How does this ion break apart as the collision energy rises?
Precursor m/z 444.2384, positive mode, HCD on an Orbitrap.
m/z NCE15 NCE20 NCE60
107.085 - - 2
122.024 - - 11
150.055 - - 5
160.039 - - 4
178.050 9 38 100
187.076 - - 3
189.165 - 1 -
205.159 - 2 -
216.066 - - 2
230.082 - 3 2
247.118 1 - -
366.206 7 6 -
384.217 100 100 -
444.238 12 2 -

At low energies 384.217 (C23H30NO4+) dominates the spectrum; 178.050 (C9H8NO3+) does so at high energies.
{"adduct": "[M+H]+", "formula": "C25H33NO6", "name": "Stachyin A", "smiles": "Oc1cc2c(c3c1CC1(O3)C(C)CCC3C(C)(C)C(O)C(OC(C)=O)CC31C)CNC2=O"}
